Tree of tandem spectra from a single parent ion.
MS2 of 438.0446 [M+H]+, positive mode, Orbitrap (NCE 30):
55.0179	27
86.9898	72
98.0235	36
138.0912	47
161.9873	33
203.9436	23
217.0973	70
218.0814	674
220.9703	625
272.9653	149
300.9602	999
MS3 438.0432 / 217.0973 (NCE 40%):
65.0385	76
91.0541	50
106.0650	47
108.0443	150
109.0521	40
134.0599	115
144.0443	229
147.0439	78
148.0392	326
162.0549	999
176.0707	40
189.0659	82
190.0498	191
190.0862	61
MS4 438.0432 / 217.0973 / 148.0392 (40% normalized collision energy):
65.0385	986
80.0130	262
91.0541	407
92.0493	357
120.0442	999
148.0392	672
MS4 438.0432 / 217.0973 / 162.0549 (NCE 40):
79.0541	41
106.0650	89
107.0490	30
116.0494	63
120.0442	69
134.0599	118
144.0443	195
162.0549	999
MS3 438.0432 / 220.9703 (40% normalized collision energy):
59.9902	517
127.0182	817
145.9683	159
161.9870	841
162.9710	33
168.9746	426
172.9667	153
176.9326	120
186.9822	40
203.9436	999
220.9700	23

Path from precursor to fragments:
C19H18Cl2N3O3S+, minus C7H5Cl2NOS gives C12H13N2O2+, minus C4H7N gives C8H6NO2+
C19H18Cl2N3O3S+, minus C7H5Cl2NOS gives C12H13N2O2+, minus C3H5N gives C9H8NO2+
C19H18Cl2N3O3S+, minus C12H11NO3 gives C7H7Cl2N2S+
Provide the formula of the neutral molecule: C19H17Cl2N3O3S
Annotation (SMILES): CCOc1ccc(NC(=O)C2CC(=O)N=C(Nc3ccc(Cl)c(Cl)c3)S2)cc1
